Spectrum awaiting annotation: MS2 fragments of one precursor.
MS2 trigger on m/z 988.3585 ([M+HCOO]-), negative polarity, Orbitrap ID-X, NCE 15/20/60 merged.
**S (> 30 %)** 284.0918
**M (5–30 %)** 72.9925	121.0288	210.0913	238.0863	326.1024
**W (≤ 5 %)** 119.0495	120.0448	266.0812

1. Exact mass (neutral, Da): 943.3626
2. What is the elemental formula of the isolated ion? C51H58NO19-
3. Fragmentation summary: 284.0918 C16H14NO4-, 266.0812 C16H12NO3-, 238.0863 C15H12NO2-, 210.0913 C14H12NO-, 121.0288 C7H5O2-, 119.0495 C8H7O-
4. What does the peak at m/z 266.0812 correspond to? C16H12NO3-
5. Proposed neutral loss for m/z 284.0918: C35H44O15
6. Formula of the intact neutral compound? C50H57NO17
7. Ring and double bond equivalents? 23
8. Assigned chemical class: Lipids and lipid-like molecules > Prenol lipids
9. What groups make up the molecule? ester; amide; ketone; alcohol; glycoside; benzene ring
10. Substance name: 10-Deacetyl-7-xylosyl Paclitaxel
11. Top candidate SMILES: CC(=O)OC12COC1CC(OC1OCC(O)C(O)C1O)C1(C)C(=O)C(O)C3=C(C)C(OC(=O)C(O)C(NC(=O)c4ccccc4)c4ccccc4)CC(O)(C(OC(=O)c4ccccc4)C21)C3(C)C
